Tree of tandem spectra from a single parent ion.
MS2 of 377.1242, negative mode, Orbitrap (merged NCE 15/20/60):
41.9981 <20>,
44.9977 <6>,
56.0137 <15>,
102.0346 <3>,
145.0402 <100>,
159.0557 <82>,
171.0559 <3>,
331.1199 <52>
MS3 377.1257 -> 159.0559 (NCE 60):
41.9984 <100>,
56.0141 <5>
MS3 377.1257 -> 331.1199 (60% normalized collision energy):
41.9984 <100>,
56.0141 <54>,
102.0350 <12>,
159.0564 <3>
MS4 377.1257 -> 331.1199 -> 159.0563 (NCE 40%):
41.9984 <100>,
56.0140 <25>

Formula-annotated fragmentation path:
C20H17N4O4- -(C11H10N2O3)-> C9H7N2O-
C20H17N4O4- -(CH2O2)-> C19H15N4O2- -(C10H8N2O)-> C9H7N2O-
ADDUCT	[M+HCOO]-
FORMULA	C19H16N4O2
SMILES	CC(Cc1nc(-c2ccccc2)no1)NC(=O)c1cccc(C#N)c1
